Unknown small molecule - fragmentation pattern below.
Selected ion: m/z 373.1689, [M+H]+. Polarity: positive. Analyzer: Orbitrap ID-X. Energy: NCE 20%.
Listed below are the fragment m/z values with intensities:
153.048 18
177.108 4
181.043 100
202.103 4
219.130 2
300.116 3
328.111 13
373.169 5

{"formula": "C19H24N4O2S", "smiles": "CN(C)C(=O)C(Cc1ccccc1)NC(=O)C1CCCN1c1nccs1"}
